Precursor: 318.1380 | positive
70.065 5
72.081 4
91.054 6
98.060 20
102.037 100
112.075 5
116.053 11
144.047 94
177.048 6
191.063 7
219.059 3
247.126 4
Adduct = [M+H]+
Formula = C15H19N5OS
Fragments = 144.047 C6H10NOS+, 116.053 C5H10NS+, 102.037 C4H8NS+, 98.060 C5H8NO+, 91.054 C7H7+
Diagnostic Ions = 70.065 = pyrrolinium (proline/pyrrolidine immonium)
Groups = amide, thioether, benzene ring, pyrrolidine
Smiles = Cc1ccc(-n2nnnc2SCC(=O)N2CCCC2)cc1C
Instrument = Orbitrap ID-X
Collision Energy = NCE 30
